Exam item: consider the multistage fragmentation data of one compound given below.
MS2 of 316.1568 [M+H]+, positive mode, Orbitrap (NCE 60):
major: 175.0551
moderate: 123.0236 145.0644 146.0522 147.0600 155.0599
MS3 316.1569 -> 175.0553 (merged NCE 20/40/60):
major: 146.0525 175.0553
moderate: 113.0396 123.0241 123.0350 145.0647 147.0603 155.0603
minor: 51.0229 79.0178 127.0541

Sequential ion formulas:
C16H19FN5O+ -(C5H11N5)-> C11H8FO+
Which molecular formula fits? C16H18FN5O. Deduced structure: CCCCn1nnnc1NCc1ccc(-c2ccc(F)cc2)o1. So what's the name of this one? 1-butyl-N-{[5-(4-fluorophenyl)furan-2-yl]methyl}-1H-tetrazol-5-amine.
